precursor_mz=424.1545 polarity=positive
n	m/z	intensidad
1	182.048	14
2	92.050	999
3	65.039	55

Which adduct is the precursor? [M+H]+. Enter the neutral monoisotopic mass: 423.1462. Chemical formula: C22H22ClN5O2. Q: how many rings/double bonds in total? 14. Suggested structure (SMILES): O=C(NCc1ccc(OCc2cccnc2)cc1)c1nc(N2CCCC2)ncc1Cl. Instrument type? Bruker timsTOF Pro 2. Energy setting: 60 eV. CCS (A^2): 198.5.
